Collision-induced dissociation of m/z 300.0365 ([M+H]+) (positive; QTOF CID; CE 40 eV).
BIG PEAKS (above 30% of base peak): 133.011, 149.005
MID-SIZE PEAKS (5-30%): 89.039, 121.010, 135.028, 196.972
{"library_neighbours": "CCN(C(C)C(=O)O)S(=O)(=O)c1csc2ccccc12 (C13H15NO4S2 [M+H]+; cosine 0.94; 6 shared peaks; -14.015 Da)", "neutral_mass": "299.0286", "candidate_formulas": "C12H13NO4S2 (+2.1 ppm), C13H9N5S2 (-2.4 ppm), C10H2FN9O2 (-7.8 ppm); 54 CHNOPSFCl formulas within 10 ppm", "formula": "C12H13NO4S2", "fragments": "196.972 C8H5O2S2+; 135.028 C8H7S+; 133.011 C8H5S+", "rdbe": "7", "smiles": "CC(C(=O)O)N(C)S(=O)(=O)c1csc2ccccc12"}
